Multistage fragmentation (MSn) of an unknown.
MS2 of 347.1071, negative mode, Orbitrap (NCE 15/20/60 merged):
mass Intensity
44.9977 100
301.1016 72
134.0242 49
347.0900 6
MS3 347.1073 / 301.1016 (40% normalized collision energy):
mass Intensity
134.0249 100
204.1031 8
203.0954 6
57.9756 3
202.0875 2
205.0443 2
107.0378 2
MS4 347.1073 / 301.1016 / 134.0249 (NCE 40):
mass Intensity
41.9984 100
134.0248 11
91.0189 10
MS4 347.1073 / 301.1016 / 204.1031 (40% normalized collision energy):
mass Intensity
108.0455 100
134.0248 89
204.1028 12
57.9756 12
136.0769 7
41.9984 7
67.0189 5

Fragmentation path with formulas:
C17H19N2O4S-, minus CH2O2 gives C16H17N2O2S-, minus C9H13NS gives C7H4NO2-
C17H19N2O4S-, minus CH2O2 gives C16H17N2O2S-, minus C4H3NS gives C12H14NO2-
Question: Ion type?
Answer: [M+HCOO]-
Question: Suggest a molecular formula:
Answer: C16H18N2O2S
Question: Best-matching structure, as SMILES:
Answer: O=C(Nc1cccc(OCc2cscn2)c1)C1CCCC1
